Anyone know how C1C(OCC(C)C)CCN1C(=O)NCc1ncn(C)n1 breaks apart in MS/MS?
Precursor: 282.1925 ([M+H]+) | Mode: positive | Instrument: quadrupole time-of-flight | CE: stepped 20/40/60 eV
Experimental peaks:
Product m/z  Relative     Annotation
======================================
69.0459      38           C3H5N2+
70.0663      163          C4H8N+
96.0562      482          C4H6N3+
114.0559     40           C5H8NO2+
139.0622     531          C5H7N4O+
144.1391     999          C8H18NO+
170.1183     110          C9H16NO2+
282.1934     196          C13H24N5O2+
